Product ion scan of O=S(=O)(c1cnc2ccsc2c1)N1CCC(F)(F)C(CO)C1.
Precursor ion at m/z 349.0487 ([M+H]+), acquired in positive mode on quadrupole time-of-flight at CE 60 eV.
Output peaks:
- over 30%: 135.014 136.022 [C7H6NS+]
- 5 to 30%: 80.051 92.051 100.057 [C5H7FN+] 109.011 123.015 124.022 134.007
- up to 5%: 78.035 91.043 108.004 130.067 [C6H9FNO+] 132.063 [C6H8F2N+] 151.009 152.017
Ion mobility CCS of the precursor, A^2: 174.3
